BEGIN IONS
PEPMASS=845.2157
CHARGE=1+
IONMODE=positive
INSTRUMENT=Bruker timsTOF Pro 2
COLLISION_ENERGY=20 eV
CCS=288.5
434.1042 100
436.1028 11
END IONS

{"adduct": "[2M+Na]+", "formula": "C22H21NO5S"}
